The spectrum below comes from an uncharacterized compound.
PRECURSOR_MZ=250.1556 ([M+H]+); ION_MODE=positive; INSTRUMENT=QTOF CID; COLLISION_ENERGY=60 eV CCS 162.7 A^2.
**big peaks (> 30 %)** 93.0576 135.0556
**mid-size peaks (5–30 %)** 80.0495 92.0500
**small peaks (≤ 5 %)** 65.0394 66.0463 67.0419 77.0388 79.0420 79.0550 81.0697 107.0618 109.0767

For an [M+H]+ ion, the uncharged species has mass 250.1556 - 1.0073 = 249.1483 Da.
At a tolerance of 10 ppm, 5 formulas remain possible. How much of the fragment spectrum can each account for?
C10H20FN3O3 -2.2 ppm, 9%
C13H19N3O2 +2.4 ppm, 100%
C11H24NO3P -4.2 ppm, 24%
C12H24ClNO2 -4.9 ppm, 19%
C8H20ClN7 +5.8 ppm, 23%
Result: C13H19N3O2 explains the most MS/MS signal at +2.4 ppm, RDBE 6.
Observed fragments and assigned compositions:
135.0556 C7H7N2O+, loss of C6H13NO
93.0576 C6H7N+, loss of C7H13N2O2
92.0500 C6H6N+, loss of C7H14N2O2
80.0495 C5H6N+, loss of C8H14N2O2
65.0394 C5H5+, loss of C8H15N3O2
Give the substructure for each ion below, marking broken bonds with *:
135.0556 *C(=O)NCc1cccnc1
93.0576 *Cc1cccnc1
92.0500 *Cc1cccnc1
80.0495 *c1cccnc1
ID: O=C(NCc1cccnc1)NC1(CO)CCCC1  FORMULA: C13H19N3O2
